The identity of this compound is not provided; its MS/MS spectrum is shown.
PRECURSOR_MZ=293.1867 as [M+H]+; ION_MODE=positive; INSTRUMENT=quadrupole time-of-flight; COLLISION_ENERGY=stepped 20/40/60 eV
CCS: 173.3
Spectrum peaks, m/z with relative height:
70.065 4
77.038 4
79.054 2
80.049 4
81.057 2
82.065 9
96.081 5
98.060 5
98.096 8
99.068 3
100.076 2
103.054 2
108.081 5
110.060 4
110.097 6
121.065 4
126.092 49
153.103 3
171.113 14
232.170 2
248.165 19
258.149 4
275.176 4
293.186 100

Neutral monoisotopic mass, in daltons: 292.1787. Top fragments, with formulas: 248.165 C15H22NO2+, 171.113 C8H15N2O2+, 126.092 C7H12NO+, 98.096 C6H12N+, 82.065 C5H8N+. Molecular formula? C16H24N2O3. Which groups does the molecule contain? amide, alcohol, tertiary amine, benzene ring, piperidine. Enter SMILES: CCc1cccc(OCCN2CCCC(O)(C(N)=O)C2)c1.
